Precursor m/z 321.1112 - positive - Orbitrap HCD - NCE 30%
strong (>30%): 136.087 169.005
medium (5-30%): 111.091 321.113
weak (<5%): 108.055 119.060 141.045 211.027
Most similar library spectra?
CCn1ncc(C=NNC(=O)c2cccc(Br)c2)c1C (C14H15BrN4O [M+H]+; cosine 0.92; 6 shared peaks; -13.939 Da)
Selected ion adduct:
[M+H]+
Possible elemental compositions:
C15H17ClN4O2 (-0.2 ppm), C12H21Cl2F3N2 (+1.7 ppm), C8H17ClN10S (-2.4 ppm), C14H21ClO6 (+3.9 ppm), C9H17F4N4O2P (+4.4 ppm); 35 CHNOPSFCl formulas within 5 ppm
What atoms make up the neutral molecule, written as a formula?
C15H17ClN4O2
What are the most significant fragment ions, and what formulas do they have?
169.005 C8H6ClO2+, 136.087 C7H10N3+, 111.091 C6H11N2+, 108.055 C5H6N3+
Which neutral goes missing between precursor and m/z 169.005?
C7H12N4
Please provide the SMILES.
c1c(Cl)ccc(OC)c1C(=O)NN=Cc1cnn(CC)c1C
